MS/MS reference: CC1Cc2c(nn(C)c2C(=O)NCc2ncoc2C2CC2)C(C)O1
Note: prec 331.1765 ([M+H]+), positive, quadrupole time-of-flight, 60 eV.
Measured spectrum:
30-100%: 149.0713	94.0650	80.0499
5-30%: 67.0541	93.0574	77.0388	121.0762	123.0913
Ion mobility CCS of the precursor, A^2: 185.5
